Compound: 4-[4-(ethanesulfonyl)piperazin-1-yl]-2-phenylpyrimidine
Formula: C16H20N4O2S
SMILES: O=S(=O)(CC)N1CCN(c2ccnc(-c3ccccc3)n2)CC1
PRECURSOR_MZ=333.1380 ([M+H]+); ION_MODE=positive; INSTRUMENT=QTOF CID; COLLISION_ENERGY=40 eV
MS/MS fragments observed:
333.139 26
241.145 12
239.130 27
212.119 36
211.098 5
198.103 47
197.094 2
196.088 3
185.095 100
184.089 19
172.088 8
170.085 5
156.069 37
121.077 2
CCS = 176.0
